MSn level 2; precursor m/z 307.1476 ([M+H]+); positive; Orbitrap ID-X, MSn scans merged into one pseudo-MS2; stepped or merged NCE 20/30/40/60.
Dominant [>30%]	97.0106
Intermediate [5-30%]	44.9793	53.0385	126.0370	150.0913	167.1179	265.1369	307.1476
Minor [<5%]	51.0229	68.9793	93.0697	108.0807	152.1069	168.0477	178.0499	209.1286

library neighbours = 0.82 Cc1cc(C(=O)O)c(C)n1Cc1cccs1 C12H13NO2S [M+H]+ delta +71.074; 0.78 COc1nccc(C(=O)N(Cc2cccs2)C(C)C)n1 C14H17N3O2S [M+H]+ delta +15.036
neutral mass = 306.1402
formula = C16H22N2O2S
fragments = 265.1369 C14H21N2OS+, 167.1179 C9H15N2O+, 126.0370 C6H8NS+, 97.0106 C5H5S+, 53.0385 C4H5+
smiles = CC(=O)N1CCC2(CC1)CC2N(Cc1ccsc1)C(C)=O
